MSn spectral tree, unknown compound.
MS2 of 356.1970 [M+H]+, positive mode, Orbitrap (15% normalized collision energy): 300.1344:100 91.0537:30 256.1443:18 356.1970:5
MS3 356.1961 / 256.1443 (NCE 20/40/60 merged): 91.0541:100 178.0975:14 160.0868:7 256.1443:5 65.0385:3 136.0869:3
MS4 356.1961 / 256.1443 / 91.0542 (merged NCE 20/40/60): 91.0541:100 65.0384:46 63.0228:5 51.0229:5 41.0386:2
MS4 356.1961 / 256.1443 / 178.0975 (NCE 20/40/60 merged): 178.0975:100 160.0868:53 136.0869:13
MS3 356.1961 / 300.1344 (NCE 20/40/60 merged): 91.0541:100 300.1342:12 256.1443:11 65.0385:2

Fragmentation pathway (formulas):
C20H26N3O3+, minus C5H8O2 gives C15H18N3O+, minus C8H11N3O gives C7H7+
C20H26N3O3+, minus C5H8O2 gives C15H18N3O+, minus C6H6 gives C9H12N3O+
C20H26N3O3+, minus C4H8 gives C16H18N3O3+
Formula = C20H25N3O3
Smiles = C(C)(C)(C)n1nc(C2CCC(=O)C2)cc1NC(=O)OCc1ccccc1
